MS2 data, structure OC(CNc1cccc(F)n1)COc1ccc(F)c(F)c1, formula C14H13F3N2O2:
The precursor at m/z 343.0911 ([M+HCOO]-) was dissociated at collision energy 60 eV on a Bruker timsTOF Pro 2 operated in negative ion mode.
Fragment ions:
129.015 <100>[C6H3F2O-]  89.003 <14>[C6HO-]  109.009 <6>[C6H2FO-]
Ion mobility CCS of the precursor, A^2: 172.8
